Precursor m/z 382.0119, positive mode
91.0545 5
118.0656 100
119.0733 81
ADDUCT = [M+H]+
NEUTRAL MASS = 381.0034
FORMULA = C16H16BrNO3S
PRECURSOR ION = C16H17BrNO3S+
FRAGMENTS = 119.0733 C8H9N+, 118.0656 C8H8N+, 91.0545 C7H7+
NAME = 1-(5-bromo-2-ethoxybenzenesulfonyl)-2,3-dihydro-1H-indole
SMILES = CCOc1ccc(Br)cc1S(=O)(=O)N1CCc2ccccc21
INSTRUMENT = Bruker timsTOF Pro 2
COLLISION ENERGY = 60 eV
CCS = 171.4
